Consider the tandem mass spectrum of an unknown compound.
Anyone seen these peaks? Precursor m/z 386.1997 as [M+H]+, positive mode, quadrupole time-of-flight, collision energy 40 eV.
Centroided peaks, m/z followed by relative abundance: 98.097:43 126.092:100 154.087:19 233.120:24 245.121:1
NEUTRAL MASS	385.1914
PRECURSOR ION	C20H25FN5O2+
FRAGMENTS	233.120 C12H14FN4+; 154.087 C8H12NO2+; 126.092 C7H12NO+; 98.097 C6H12N+
FORMULA	C20H24FN5O2
RDBE	11
SMILES	O=C1CCCCCN1CC(=O)N1CCn2c(Cc3cccc(F)c3)nnc2C1
NAME	1-(2-{3-[(3-fluorophenyl)methyl]-5H,6H,7H,8H-[1,2,4]triazolo[4,3-a]pyrazin-7-yl}-2-oxoethyl)azepan-2-one
